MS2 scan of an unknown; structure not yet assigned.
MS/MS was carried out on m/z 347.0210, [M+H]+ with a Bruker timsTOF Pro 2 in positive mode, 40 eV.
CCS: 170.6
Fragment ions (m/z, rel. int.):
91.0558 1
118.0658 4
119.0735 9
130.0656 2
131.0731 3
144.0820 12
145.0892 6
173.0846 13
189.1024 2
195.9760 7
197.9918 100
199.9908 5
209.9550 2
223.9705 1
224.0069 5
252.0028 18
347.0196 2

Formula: C13H13BrF2N2O2
Groups: amide; lactam; benzene ring; aryl bromide
Smiles: Cc1cc(N2CCC(NC(=O)C(F)F)C2=O)ccc1Br
